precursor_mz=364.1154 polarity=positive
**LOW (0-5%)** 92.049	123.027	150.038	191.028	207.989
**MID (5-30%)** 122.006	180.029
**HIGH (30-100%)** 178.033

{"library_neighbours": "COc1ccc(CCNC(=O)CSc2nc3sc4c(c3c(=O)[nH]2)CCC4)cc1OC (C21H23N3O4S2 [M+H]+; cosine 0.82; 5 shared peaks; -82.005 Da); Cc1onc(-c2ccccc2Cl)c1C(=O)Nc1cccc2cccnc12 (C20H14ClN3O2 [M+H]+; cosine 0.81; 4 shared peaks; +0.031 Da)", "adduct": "[M+H]+", "formula": "C17H21N3O2S2", "precursor_ion": "C17H22N3O2S2+", "smiles": "C=CCNC(=O)CSc1nc2sc3c(c2c(=O)n1CCC)CCC3", "instrument": "Bruker timsTOF Pro 2", "collision_energy": "60 eV", "ccs": "187.6"}
